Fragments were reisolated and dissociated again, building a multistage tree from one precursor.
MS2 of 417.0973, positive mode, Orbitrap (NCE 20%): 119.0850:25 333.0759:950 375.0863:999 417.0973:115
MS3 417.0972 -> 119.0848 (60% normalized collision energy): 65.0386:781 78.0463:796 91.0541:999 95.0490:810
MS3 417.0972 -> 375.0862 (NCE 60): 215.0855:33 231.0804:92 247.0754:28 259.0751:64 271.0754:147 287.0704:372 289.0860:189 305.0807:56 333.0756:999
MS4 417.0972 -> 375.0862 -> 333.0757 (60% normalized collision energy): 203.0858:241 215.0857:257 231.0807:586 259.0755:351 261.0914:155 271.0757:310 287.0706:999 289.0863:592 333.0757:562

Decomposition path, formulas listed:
C24H17O7+ -(C2H2O)-> C22H15O6+ -(C2H2O)-> C20H13O5+
adduct: [M+H]+
formula: C24H16O7
smiles: CC(=O)Oc1ccc2c(c1)Oc1cc(OC(C)=O)ccc1C21OC(=O)c2ccccc21
name: Fluorescein diacetate
